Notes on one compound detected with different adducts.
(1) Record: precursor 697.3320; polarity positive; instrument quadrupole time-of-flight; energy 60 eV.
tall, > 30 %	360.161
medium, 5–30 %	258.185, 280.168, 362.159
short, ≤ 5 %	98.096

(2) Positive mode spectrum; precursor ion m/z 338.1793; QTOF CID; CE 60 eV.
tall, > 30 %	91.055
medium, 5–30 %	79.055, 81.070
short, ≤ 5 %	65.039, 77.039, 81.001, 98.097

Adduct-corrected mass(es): 337.1714 from 697.3320 as [2M+Na]+; 337.1720 from 338.1793 as [M+H]+.
What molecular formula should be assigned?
C18H27NO3S
Annotate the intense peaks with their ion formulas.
from the [2M+Na]+ precursor, 360.161 C18H27NNaO3S+, 280.168 C17H23NNaO+, 258.185 C17H24NO+
State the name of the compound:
N-(3-methanesulfonylcyclohexyl)-2-phenylpentanamide
Molecular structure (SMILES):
C1(NC(=O)C(CCC)c2ccccc2)CCCC(S(C)(=O)=O)C1
